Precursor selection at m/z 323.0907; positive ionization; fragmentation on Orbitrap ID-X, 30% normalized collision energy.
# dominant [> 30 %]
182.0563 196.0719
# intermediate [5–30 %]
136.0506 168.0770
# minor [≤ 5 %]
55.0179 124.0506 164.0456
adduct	[M+H]+
fragments	196.0719 C8H10N3O3+, 182.0563 C7H8N3O3+, 168.0770 C7H10N3O2+, 136.0506 C6H6N3O+
formula	C14H15ClN4O3
groups	amide; methoxy; benzene ring; pyrimidine; aryl chloride
smiles	COCc1cc(=O)n(CC(=O)Nc2ccc(Cl)cc2)c(N)n1
name	2-[2-AMINO-4-(METHOXYMETHYL)-6-OXO-1,6-DIHYDROPYRIMIDIN-1-YL]-N-(4-CHLOROPHENYL)ACETAMIDE
